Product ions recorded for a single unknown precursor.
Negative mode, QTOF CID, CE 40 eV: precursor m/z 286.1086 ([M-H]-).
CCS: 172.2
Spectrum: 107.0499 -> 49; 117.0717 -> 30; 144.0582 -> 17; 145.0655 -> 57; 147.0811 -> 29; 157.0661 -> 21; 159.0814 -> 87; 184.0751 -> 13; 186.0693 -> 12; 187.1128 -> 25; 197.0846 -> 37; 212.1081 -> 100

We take [M-H]-, so the intact neutral weighs 286.1086 + 1.0073 = 287.1159 Da.
Tolerance 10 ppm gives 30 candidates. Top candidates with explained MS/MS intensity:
C16H17NO4 +0.4 ppm, 100%
C10H18N5O3P +4.0 ppm, 100%
C9H14FN7O3 +5.8 ppm, 100%
Fragment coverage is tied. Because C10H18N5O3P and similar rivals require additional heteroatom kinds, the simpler C16H17NO4 is chosen (+0.4 ppm; RDBE 9).
Peak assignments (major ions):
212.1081 C14H14NO-, loss of C2H2O3
197.0846 C13H11NO-, loss of C3H5O3
157.0661 C11H9O-, loss of C5H7NO3
147.0811 C10H11O-, loss of C6H5NO3
145.0655 C10H9O-, loss of C6H7NO3
144.0582 C10H8O-, loss of C6H8NO3
117.0717 C9H9-, loss of C7H7NO4
Top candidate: 2-[N-cyclopropyl-1-(3,7-dimethyl-1-benzofuran-2-yl)formamido]acetic acid, C16H17NO4, SMILES Cc1c(C(=O)N(CC(=O)O)C2CC2)oc2c(C)cccc12
